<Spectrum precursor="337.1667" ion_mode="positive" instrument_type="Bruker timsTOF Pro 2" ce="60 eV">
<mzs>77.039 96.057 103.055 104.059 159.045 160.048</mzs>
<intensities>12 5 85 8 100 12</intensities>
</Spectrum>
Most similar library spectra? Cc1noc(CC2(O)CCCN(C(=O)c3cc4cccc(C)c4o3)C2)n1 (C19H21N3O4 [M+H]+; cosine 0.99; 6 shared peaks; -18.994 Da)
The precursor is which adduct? [M+H]+
Exact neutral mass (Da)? 336.1586
Provide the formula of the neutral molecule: C19H20N4O2
Which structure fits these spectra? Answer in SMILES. Cc1cccc2cc(C(=O)N3CCC(Nc4cccnn4)CC3)oc12
